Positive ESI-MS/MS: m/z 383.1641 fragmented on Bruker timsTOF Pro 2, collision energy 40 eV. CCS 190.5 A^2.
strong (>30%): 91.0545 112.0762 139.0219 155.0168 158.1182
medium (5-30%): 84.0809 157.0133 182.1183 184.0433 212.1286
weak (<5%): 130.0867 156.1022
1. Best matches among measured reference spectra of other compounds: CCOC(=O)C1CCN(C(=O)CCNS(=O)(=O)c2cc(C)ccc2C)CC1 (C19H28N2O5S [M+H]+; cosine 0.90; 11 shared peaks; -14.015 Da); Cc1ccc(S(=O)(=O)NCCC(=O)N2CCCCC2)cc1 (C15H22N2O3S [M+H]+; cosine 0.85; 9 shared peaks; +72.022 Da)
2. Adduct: [M+H]+
3. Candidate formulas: C17H24FN4O3P (-0.5 ppm), C18H26N2O5S (+1.5 ppm), C12H27N6O4PS (+4.2 ppm), C22H18N6O (+6.8 ppm); 103 CHNOPSFCl formulas within 10 ppm
4. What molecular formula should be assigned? C18H26N2O5S
5. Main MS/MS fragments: 158.1182 C8H16NO2+; 155.0168 C7H7O2S+; 139.0219 C7H7OS+; 112.0762 C6H10NO+; 91.0545 C7H7+
6. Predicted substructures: ester, amide, sulfonamide, benzene ring, piperidine
7. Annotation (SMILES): CCOC(=O)C1CCN(C(=O)CCNS(=O)(=O)c2ccc(C)cc2)CC1
